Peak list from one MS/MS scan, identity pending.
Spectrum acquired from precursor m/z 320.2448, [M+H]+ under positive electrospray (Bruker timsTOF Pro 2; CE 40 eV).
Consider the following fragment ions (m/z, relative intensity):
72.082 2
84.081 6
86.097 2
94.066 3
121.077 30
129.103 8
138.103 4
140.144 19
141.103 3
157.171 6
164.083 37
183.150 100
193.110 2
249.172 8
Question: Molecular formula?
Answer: C17H29N5O
Question: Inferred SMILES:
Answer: CC(C)(CNC(=O)NC1CCc2[nH]cnc2C1)CN1CCCC1
